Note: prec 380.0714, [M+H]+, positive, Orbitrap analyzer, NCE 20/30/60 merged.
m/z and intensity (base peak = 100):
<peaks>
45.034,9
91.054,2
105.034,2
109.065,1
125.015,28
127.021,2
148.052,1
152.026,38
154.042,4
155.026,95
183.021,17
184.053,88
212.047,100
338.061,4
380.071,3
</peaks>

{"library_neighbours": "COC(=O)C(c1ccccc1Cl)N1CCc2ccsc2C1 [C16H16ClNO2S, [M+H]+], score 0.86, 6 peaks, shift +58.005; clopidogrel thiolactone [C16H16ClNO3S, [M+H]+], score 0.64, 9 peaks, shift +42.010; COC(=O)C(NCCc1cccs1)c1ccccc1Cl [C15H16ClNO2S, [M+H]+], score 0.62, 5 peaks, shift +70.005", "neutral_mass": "379.0645", "candidate_formulas": "C18H18ClNO4S (-1.0 ppm), C19H10F5NO2 (+2.5 ppm), C10H15FN7O4PS (+3.5 ppm), C12H13F3N5O4P (-4.2 ppm); 75 CHNOPSFCl formulas within 5 ppm", "formula": "C18H18ClNO4S", "precursor_ion": "C18H19ClNO4S+", "diagnostic_ions": "125.015 = chlorobenzyl", "smiles": "COC(=O)C(c1ccccc1Cl)N1CCc2sc(OC(C)=O)cc2C1", "name": "vicagrel"}
